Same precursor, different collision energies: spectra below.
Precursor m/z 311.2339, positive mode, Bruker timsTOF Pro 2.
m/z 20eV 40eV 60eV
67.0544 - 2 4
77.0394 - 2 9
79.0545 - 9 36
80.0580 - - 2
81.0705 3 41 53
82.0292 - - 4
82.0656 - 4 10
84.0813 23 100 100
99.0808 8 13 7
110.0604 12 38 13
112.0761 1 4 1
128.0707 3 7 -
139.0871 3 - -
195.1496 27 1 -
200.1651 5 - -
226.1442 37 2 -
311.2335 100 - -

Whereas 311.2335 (C17H31N2O3+) is the most intense fragment under gentle conditions, 84.0813 (C5H10N+) prevails under harsh ones.
Adduct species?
[M+H]+
Note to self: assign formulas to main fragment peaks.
226.1442 C12H20NO3+, 195.1496 C11H19N2O+, 110.0604 C6H8NO+, 99.0808 C6H11O+, 84.0813 C5H10N+, 82.0656 C5H8N+, 81.0705 C6H9+, 79.0545 C6H7+
Which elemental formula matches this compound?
C17H30N2O3
2D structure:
C1CCCOC1COC1CCN(C(=O)NCCC2CC2)CC1
Q: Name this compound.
N-(2-cyclopropylethyl)-4-[(oxan-2-yl)methoxy]piperidine-1-carboxamide
